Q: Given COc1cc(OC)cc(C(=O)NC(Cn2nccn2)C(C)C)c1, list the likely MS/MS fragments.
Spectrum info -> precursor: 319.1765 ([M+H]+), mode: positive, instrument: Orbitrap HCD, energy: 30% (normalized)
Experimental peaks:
strong (>30%): 165.055
medium (5-30%): 155.070 250.144
weak (<5%): 70.040
